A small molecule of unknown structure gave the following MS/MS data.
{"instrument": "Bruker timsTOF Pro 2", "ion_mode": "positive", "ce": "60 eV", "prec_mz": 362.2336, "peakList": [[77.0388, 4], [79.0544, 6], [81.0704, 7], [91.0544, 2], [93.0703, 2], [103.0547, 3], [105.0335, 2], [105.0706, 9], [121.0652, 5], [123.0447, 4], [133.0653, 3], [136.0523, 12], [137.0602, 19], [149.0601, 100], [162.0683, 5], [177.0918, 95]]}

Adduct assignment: [M+H]+. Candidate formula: C21H31NO4. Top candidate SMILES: CC(C)OC1CCC(NC(=O)C(C)(C)c2ccc3c(c2)OCCO3)CC1.
